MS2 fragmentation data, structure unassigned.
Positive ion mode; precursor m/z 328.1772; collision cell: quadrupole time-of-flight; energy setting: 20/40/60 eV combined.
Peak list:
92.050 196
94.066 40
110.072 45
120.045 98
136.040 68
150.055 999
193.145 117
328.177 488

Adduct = [M+H]+
Formula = C17H21N5O2
Smiles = C(=O)(c1ccc(C)nc1OC)N1CCC(Nc2cccnn2)CC1
